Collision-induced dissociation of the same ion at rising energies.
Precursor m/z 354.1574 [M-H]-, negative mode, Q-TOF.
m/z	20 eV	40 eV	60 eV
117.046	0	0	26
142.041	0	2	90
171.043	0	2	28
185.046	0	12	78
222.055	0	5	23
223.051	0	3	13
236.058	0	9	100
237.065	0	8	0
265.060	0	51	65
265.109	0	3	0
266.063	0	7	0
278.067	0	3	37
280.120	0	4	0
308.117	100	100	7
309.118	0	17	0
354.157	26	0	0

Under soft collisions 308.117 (C16H14N5O2-) leads; under hard collisions 236.058 (C12H6N5O-) leads.
Elemental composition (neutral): C18H21N5O3
Structure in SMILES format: c1cc2nccn2cc1C(=O)Nc1nc(CCCC)[nH]c1C(=O)OCC
